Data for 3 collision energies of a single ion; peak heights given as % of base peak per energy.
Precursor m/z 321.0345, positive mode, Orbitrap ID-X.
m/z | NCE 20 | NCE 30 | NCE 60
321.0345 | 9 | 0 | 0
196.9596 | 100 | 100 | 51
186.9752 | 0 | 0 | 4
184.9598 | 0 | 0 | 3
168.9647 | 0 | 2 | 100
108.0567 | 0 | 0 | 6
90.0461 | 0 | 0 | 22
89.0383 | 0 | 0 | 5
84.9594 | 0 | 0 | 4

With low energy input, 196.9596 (C8H6BrO+) is the prominent product ion; with high energy input, 168.9647 (C7H6Br+) is.
adduct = [M+H]+
fragments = 196.9596 C8H6BrO+; 168.9647 C7H6Br+; 90.0461 C7H6+
formula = C13H13BrN4O
smiles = Cc1c(Br)cccc1C(=O)N1CC(n2nccn2)C1
